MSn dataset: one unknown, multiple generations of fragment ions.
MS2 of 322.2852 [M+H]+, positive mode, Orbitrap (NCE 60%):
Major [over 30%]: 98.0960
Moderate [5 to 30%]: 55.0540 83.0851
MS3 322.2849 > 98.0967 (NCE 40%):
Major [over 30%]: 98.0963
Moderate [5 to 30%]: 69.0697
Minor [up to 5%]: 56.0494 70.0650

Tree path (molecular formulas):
C19H36N3O+ -(C13H24N2O)-> C6H12N+
Question: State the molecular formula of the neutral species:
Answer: C19H35N3O
Question: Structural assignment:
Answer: CC1CN(C)CCN1CC1CCN(C(=O)CC2CCCC2)CC1
